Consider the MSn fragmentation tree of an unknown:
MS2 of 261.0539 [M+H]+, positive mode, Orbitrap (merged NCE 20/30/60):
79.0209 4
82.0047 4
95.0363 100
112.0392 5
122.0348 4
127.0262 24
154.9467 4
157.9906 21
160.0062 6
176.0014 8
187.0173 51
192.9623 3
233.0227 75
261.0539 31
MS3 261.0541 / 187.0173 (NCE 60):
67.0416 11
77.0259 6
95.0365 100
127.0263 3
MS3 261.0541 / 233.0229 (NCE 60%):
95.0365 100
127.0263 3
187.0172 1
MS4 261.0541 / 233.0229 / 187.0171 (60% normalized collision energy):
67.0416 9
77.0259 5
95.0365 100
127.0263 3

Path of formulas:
C9H13N2O5S+, minus C3H6O2 gives C6H7N2O3S+
C9H13N2O5S+, minus C2H4 gives C7H9N2O5S+, minus CH2O2 gives C6H7N2O3S+
Give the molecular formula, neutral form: C9H12N2O5S. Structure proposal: CCOc1ccc(S(=O)(=O)NCC(=O)O)cn1.
